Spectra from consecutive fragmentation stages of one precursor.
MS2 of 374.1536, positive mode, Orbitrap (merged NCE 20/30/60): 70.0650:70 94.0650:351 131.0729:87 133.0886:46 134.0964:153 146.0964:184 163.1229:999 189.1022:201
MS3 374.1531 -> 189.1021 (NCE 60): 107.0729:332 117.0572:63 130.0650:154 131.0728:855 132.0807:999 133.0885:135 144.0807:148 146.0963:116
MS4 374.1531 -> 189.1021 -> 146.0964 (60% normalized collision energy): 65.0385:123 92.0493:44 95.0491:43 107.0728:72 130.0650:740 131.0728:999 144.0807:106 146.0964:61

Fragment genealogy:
C19H24N3O3S+ -(C8H11NO2S)-> C11H13N2O+ -(CHNO)-> C10H12N+
1. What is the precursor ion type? [M+H]+
2. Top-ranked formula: C19H23N3O3S
3. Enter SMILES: Cc1cccc(C2CCCN2C(=O)NCc2ccc(S(C)(=O)=O)cc2)n1
